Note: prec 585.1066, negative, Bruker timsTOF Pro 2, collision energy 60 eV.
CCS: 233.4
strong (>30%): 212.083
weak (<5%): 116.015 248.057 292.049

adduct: [2M-H]-
neutral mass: 293.0567
formula: C13H12ClN3O3
fragments: 212.083 C12H10N3O-
groups: carboxylic acid, amide, benzene ring, pyrazole, aryl chloride
smiles: Cc1cc(C(=O)Nc2ccc(Cl)c(C(=O)O)c2)n(C)n1
